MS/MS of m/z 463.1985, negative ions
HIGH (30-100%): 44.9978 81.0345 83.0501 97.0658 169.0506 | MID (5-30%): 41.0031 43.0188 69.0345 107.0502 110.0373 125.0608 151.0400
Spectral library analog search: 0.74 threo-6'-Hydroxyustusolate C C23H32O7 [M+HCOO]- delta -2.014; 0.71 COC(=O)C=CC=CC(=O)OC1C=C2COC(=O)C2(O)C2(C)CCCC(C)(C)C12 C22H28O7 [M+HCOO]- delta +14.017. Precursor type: [M+HCOO]-. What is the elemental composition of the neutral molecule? C23H30O7. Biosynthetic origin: Terpenoids / Sesquiterpenoids. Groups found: ester; lactone; ketone; alcohol. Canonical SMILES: CC(O)C(=O)C=CC=CC(=O)OC1C=C2COC(=O)C2(O)C2(C)CCCC(C)(C)C12. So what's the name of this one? (E,E)-6-carbonyl-7-hydroxy-2,4-octadienoic acid 6-strobilactone-B ester. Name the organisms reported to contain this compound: Aspergillus ustus. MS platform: Orbitrap ID-X, MSn scans merged into one pseudo-MS2. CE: NCE 15/20/40/60 merged.
